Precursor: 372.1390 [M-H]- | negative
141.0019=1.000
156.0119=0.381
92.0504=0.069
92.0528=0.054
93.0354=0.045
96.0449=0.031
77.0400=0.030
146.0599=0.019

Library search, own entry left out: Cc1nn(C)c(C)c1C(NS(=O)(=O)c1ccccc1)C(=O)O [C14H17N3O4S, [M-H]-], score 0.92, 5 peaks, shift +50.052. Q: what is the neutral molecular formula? C19H23N3O3S. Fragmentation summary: 156.0119 C6H6NO2S-, 141.0019 C6H5O2S-, 92.0504 C6H6N-. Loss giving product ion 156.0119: C13H16N2O. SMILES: O=C(CCN1CCN(S(=O)(=O)c2ccccc2)CC1)Nc1ccccc1. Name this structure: 3-[4-(benzenesulfonyl)piperazin-1-yl]-N-phenylpropanamide. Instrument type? Bruker timsTOF Pro 2. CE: 60 eV. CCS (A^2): 182.5.
